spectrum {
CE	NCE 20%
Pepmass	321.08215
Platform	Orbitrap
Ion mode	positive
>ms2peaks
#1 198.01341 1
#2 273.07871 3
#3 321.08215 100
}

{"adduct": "[M+H]+", "candidate_formulas": "C16H17ClN2OS (-0.4 ppm), C9H17FO11 (-1.9 ppm), C13H15ClF2N2O3 (+3.0 ppm), C11H17ClF4N2S (+3.6 ppm), C11H12ClF3N6 (-4.8 ppm); 34 CHNOPSFCl formulas within 5 ppm", "formula": "C16H17ClN2OS", "precursor_ion": "C16H18ClN2OS+", "smiles": "c1(C)c(Cl)cccc1-n1c(SC)nc2c(c1=O)CCCC2", "name": "3-(3-chloro-2-methylphenyl)-2-(methylsulfanyl)-3,4,5,6,7,8-hexahydroquinazolin-4-one"}
